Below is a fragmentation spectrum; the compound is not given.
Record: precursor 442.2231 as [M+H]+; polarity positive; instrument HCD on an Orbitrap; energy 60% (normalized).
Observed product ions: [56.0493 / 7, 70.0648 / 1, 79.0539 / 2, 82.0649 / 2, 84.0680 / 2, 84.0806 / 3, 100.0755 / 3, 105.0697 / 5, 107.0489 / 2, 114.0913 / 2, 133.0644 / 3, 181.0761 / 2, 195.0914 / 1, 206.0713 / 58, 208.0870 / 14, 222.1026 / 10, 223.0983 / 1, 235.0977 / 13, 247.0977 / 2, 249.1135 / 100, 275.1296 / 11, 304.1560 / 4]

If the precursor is [M+H]+, then M = 442.2231 - 1.0073 = 441.2158 Da.
Got 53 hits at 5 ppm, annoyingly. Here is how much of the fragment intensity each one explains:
C21H28ClN9 +0.5 ppm, 96%
C22H32FNO7 -1.0 ppm, 65%
C26H27N5O2 -1.5 ppm, 100%
C19H32F4N3O2P -2.3 ppm, 66%
C21H35F4NS2 +2.5 ppm, 94%
For C26H27N5O2, m/z 100.0755 corresponds to C5H10NO+; C21H28ClN9 offers no such fragment.
C26H27N5O2 is favoured by the fragmentation data (-1.5 ppm; RDBE 16).
Major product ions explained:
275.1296 C17H15N4+, loss of C9H13NO2
249.1135 C15H13N4+, loss of C11H15NO2
235.0977 C14H11N4+, loss of C12H17NO2
208.0870 C13H10N3+, loss of C13H18N2O2
206.0713 C13H8N3+, loss of C13H20N2O2
Assign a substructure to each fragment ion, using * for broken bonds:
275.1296 *CCN(CC*)c1nc(-c2cccnc2)nc2ccccc12
208.0870 *c1nc(-c2cccnc2)nc2ccccc12
206.0713 *c1nc(-c2cccnc2)nc2ccccc12
Confirmed: C1CN(c2nc(-c3cccnc3)nc3ccccc23)CCN1CC(O)COc1ccccc1 (C26H27N5O2).
